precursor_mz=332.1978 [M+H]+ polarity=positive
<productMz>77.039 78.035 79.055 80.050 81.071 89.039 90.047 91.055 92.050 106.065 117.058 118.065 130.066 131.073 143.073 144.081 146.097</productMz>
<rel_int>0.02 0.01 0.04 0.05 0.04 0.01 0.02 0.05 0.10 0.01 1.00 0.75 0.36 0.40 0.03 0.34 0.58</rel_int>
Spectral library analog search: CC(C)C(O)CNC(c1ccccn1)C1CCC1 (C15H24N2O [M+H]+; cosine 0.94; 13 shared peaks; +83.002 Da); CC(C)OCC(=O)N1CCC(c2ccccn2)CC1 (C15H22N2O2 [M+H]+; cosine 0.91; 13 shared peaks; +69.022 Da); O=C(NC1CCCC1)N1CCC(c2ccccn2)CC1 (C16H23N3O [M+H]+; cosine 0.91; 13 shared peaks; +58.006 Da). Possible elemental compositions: C15H26FN3O4 (-0.6 ppm), C11H25N9OS (+0.7 ppm), C18H25N3O3 (+2.8 ppm); 23 CHNOPSFCl formulas within 10 ppm. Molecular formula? C18H25N3O3. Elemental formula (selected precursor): C18H26N3O3+. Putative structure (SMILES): O=C(NC1CCC(C(=O)O)CC1)NC(c1ccccn1)C1CCC1. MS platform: Bruker timsTOF Pro 2. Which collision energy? 60 eV. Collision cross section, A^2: 186.2.
